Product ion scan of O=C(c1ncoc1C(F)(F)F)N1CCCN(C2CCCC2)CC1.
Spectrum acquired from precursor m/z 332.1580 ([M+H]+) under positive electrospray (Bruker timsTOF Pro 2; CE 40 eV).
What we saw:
S [> 30 %]: 163.9962 193.0229 221.0543 | M [5–30 %]: 163.0121 207.0386 219.0391 247.0702 264.0967
